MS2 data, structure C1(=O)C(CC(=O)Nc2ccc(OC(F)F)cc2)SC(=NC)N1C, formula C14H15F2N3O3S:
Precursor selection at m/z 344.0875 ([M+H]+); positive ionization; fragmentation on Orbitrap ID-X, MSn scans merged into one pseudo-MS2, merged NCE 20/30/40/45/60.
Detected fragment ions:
44.050 3
55.018 20
71.060 24
74.006 11
84.044 6
105.048 44
112.039 14
129.048 9
157.043 68
158.041 3
162.055 4
185.038 59
198.036 3
212.052 9
240.047 13
344.087 100
